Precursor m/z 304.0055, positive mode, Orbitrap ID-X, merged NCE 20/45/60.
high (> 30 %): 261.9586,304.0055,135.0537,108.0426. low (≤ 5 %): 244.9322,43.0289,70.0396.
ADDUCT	[M+H]+
FORMULA	C8H10IN5
PRECURSOR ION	C8H11IN5+
FRAGMENTS	261.9586 C5H5IN5+; 135.0537 C5H5N5+
SMILES	C(C)(C)n1nc(I)c2c(N)ncnc21
NAME	3-iodo-1-isopropyl-1H-pyrazolo[3,4-d]pyrimidin-4-amine
